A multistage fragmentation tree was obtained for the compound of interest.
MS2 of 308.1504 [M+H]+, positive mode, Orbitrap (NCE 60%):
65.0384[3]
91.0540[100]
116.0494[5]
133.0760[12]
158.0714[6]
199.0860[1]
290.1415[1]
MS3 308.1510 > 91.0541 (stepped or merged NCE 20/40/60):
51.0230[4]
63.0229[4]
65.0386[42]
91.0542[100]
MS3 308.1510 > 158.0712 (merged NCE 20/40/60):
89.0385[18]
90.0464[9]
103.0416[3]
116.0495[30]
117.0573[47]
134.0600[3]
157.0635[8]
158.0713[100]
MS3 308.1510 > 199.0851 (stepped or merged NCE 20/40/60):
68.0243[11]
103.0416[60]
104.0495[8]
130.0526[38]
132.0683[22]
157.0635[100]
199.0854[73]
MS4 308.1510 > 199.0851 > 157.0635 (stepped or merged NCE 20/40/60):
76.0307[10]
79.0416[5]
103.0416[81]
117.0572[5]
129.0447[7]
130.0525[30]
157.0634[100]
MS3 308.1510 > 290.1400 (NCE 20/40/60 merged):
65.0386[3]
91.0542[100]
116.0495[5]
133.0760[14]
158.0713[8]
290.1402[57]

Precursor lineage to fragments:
C17H18N5O+ -(C10H11N5O)-> C7H7+
C17H18N5O+ -(C8H10N2O)-> C9H8N3+
C17H18N5O+ -(C7H9O)-> C10H9N5+ -(CH2N2)-> C9H7N3+
C17H18N5O+ -(H2O)-> C17H16N5+
Formula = C17H17N5O
Smiles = Nc1nc(NCc2ccccc2)nc(-c2ccccc2CO)n1
Name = Ogerin
